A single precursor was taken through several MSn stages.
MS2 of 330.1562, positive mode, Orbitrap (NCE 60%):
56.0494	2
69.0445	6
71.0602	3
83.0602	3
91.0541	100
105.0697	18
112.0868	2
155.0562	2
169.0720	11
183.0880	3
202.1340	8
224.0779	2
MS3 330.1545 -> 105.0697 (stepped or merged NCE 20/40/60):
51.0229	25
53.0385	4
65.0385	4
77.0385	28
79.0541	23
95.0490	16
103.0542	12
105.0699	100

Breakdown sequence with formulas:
C16H20N5O3+ -(C8H11N5O3)-> C8H9+
{"adduct": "[M+H]+", "formula": "C16H19N5O3", "smiles": "COc1nc(OC)nc(N2CCN(Cc3ccccc3)C(=O)C2)n1"}
